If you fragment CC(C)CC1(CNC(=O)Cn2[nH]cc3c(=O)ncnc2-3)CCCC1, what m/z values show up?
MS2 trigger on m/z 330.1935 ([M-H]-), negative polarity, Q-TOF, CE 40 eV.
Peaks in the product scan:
strong (>30%): 147.0315 [C6H3N4O-] 149.0472 [C6H5N4O-] 174.0183 [C7H2N4O2-] 175.0261 [C7H3N4O2-] 330.1942 [C17H24N5O2-]
medium (5-30%): 79.0308 120.0206 [C5H2N3O-] 122.0367 132.0203 [C6H2N3O-] 134.0235 135.0317 [C5H3N4O-] 148.0159
CCS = 179.4
